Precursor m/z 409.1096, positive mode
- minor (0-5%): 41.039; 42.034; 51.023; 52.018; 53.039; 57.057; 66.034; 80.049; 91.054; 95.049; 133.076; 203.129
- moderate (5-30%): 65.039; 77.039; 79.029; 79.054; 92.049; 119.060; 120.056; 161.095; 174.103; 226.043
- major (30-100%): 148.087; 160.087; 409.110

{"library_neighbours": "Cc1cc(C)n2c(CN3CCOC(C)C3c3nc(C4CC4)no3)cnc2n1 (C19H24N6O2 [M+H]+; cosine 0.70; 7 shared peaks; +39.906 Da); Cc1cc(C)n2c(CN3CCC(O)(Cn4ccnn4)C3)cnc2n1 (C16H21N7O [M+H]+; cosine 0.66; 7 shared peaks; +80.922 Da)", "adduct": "[M+H]+", "neutral_mass": "408.1023", "formula": "C18H21ClN4O3S", "precursor_ion": "C18H22ClN4O3S+", "groups": "methoxy, sulfonamide, benzene ring, aryl chloride", "smiles": "COc1ccc(S(=O)(=O)N(C)C2CN(c3ccc(C4CC4)nn3)C2)cc1Cl", "instrument": "Orbitrap ID-X, MSn scans merged into one pseudo-MS2", "collision_energy": "NCE 20/40/45/60 merged"}
